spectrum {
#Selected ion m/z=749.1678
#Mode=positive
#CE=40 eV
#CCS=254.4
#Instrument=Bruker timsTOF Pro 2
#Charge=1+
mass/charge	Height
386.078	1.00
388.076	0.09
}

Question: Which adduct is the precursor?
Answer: [2M+Na]+
Question: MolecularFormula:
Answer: C16H17N3O5S
Question: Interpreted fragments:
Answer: 386.078 C16H17N3NaO5S+
